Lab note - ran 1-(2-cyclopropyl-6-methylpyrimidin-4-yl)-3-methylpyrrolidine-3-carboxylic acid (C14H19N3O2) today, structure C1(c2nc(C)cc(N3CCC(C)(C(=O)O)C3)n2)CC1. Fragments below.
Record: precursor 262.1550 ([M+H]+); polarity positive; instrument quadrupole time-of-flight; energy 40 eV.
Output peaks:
strong (>30%): 262.155 216.150 162.104
medium (5-30%): 126.092 133.077 246.125 84.045
weak (<5%): 84.081 202.135 108.082 112.077 135.093 164.119 175.124 200.119
